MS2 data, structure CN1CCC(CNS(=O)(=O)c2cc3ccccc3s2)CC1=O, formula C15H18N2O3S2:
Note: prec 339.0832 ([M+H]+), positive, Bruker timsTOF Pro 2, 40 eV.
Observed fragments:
ions <- data.frame(mz = c(133.0112, 149.0059, 196.9728, 121.0111, 180.9781, 89.0391, 125.1077, 126.0920, 152.9832, 96.0813, 82.0658),
  intensity = c(100, 20, 18, 16, 13, 13, 9, 8, 7, 6, 5))
CCS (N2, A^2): 175.4
